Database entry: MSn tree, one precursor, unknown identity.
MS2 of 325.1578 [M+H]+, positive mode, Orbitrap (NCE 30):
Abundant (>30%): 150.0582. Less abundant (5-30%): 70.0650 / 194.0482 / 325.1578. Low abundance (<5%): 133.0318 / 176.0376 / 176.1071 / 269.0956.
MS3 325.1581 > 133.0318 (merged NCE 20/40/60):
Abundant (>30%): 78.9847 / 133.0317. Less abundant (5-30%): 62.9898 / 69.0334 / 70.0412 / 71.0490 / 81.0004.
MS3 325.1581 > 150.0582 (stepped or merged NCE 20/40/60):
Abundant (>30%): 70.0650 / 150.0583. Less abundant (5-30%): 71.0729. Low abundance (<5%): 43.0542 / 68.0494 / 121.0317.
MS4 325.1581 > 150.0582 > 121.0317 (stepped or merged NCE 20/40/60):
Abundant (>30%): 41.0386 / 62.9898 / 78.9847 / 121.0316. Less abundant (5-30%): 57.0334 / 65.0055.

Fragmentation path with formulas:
C16H25N2O3S+ -(C11H16N2O)-> C5H9O2S+
C16H25N2O3S+ -(C11H13NO)-> C5H12NO2S+ -(CH3N)-> C4H9O2S+
Based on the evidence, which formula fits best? C16H24N2O3S
Suggested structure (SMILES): CC(C)(C)c1ccc(NC(=O)N2CCC(S(C)(=O)=O)C2)cc1
